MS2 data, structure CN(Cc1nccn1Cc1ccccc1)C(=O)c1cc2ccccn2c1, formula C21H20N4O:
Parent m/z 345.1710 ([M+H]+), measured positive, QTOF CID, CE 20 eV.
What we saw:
peakList = {91.055: (20, "C7H7+"), 144.045: (57, "C9H6NO+"), 171.092: (62, "C11H11N2+"), 187.087: (5, "C11H11N2O+"), 222.067: (2, "C13H8N3O+"), 234.092: 7, 288.151: 3, 314.130: (91, "C20H16N3O+"), 345.172: (100, "C21H21N4O+")}
